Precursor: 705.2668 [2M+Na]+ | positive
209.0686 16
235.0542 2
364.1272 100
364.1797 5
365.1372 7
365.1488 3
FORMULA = C18H19N3O4
GROUPS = carboxylic acid, urea, benzene ring, pyridine, piperidine
SMILES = O=C(O)C1CCN(C(=O)Nc2cccc(Oc3ccccn3)c2)CC1
INSTRUMENT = Bruker timsTOF Pro 2
COLLISION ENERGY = 60 eV
CCS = 244.2
